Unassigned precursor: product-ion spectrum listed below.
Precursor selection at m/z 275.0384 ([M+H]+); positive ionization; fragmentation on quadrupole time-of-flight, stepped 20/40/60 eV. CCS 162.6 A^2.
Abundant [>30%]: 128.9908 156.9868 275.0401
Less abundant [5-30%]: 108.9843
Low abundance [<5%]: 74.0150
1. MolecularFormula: C14H8ClFN2O
2. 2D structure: N#Cc1cccc(NC(=O)c2ccc(Cl)cc2F)c1
3. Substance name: 4-chloro-N-(3-cyanophenyl)-2-fluorobenzamide
